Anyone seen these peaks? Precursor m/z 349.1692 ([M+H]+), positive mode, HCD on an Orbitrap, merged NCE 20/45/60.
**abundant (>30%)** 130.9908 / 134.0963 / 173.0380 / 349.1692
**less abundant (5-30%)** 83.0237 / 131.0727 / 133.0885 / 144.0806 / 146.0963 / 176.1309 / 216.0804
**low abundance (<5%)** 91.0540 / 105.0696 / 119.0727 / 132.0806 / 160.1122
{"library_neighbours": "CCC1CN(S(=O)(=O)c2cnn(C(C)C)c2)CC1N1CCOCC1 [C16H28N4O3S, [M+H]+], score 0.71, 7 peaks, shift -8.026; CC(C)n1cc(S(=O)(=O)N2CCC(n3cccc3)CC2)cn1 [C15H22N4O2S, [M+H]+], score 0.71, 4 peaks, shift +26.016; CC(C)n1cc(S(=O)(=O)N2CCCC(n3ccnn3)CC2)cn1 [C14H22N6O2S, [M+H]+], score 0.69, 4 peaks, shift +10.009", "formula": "C17H24N4O2S", "precursor_ion": "C17H25N4O2S+", "fragments": "173.0380 C6H9N2O2S+, 134.0963 C9H12N+, 130.9908 C3H3N2O2S+", "groups": "tertiary amine; sulfonamide; benzene ring; piperazine; pyrazole", "smiles": "CC(C)n1cc(S(=O)(=O)N2CCN(C)CC2c2ccccc2)cn1"}
